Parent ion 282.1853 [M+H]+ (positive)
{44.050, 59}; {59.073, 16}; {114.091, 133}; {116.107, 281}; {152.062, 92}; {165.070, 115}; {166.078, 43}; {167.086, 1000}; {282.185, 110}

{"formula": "C19H23NO", "fragments": "167.086 C13H11+; 166.078 C13H10+; 165.070 C13H9+; 116.107 C6H14NO+; 114.091 C6H12NO+; 44.050 C2H6N+", "class": "Diphenylmethanes", "smiles": "CN1CCC(OC(c2ccccc2)c2ccccc2)CC1", "name": "diphenylpyraline", "instrument": "Orbitrap ID-X", "collision_energy": "45% (normalized)"}
